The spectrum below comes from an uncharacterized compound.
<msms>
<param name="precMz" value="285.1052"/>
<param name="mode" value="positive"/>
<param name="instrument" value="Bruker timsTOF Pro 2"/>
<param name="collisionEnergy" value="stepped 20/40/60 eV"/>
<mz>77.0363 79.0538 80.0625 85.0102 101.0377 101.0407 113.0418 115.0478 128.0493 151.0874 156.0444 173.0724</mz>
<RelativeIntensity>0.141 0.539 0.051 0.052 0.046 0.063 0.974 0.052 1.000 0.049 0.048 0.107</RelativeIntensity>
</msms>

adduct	[M+H-H2O]+
neutral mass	302.1089
precursor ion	C16H17N2OS+
fragments	173.0724 C10H9N2O+; 128.0493 C9H6N+; 113.0418 C6H9S+; 101.0407 C5H9S+; 79.0538 C6H7+
formula	C16H18N2O2S
rdbe	9
groups	amide; alcohol; thioether; benzene ring; pyridine
smiles	O=C(NCC1(O)CCSCC1)c1ccc2ccccc2n1
